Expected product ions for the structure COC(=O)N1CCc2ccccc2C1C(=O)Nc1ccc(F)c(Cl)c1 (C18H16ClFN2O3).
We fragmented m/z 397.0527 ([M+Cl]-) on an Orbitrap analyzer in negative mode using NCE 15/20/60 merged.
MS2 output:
41.998 3
52.019 6
115.055 16
130.065 44
144.001 4
158.060 13
169.981 2
301.054 3
329.049 100
361.075 79
397.051 2
